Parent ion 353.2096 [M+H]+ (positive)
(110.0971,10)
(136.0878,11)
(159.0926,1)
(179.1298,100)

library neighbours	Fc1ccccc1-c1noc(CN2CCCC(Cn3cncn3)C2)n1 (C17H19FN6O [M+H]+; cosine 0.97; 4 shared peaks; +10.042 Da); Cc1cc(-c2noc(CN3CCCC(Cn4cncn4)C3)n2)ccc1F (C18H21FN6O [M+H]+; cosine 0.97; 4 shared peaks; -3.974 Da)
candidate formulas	C19H24N6O (+3.3 ppm), C11H28N8O3S (+5.2 ppm), C17H34Cl2N2O (-7.1 ppm), C21H33ClS (+9.0 ppm); 35 CHNOPSFCl formulas within 10 ppm
formula	C19H24N6O
fragments	179.1298 C9H15N4+; 136.0878 C7H10N3+; 110.0971 C7H12N+
groups	tertiary amine; benzene ring; piperidine
smiles	CCc1ccc(-c2noc(CN3CCCC(Cn4cncn4)C3)n2)cc1
instrument	Bruker timsTOF Pro 2
collision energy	40 eV
ccs	189.8
